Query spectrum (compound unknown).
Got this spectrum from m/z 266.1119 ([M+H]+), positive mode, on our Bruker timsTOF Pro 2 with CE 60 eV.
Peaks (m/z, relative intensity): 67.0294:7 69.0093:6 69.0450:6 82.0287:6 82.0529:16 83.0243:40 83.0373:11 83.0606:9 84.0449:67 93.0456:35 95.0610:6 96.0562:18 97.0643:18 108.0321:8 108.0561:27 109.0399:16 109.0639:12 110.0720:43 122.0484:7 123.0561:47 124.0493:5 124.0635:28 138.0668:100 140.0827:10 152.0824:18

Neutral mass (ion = [M+H]+): 266.1119 - 1.0073 = 265.1046 Da.
At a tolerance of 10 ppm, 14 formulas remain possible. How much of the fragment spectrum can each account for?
C10H14F3N3O2 +3.1 ppm, 100%
C8H11N9O2 +4.0 ppm, 100%
C12H15N3O4 -6.2 ppm, 100%
Fragments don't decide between C10H14F3N3O2 and C8H11N9O2 here. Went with C10H14F3N3O2 (+3.1 ppm, RDBE 4).
Assigned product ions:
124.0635 C6H8N2O+, loss of C4H7F3NO
124.0493 C5H6N3O+, loss of C5H9F3O
109.0399 C5H5N2O+, loss of C5H10F3NO
108.0561 C5H6N3+, loss of C5H9F3O2
108.0321 C5H4N2O+, loss of C5H11F3NO
83.0606 C4H7N2+, loss of C6H8F3NO2
82.0529 C4H6N2+, loss of C6H9F3NO2
Structure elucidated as COc1cc(C)nc(NCCC(O)C(F)(F)F)n1; its formula is C10H14F3N3O2.
